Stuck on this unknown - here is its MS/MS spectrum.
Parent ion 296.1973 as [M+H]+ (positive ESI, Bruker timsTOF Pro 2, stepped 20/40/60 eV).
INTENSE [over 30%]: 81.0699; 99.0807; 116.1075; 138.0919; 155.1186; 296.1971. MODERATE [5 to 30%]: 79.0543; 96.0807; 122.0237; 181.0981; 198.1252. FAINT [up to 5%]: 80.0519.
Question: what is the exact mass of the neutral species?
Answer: 295.1896
Question: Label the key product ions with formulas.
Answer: 116.1075 C6H14NO+, 99.0807 C6H11O+, 81.0699 C6H9+
Question: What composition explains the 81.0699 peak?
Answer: C6H9+
Question: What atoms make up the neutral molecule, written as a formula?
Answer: C15H25N3O3
Question: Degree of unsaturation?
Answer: 5
Question: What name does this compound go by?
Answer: 3-[2-(3,5-dimethyl-1,2-oxazol-4-yl)propyl]-1-(oxepan-4-yl)urea
Question: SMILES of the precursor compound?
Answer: Cc1noc(C)c1C(C)CNC(=O)NC1CCCOCC1
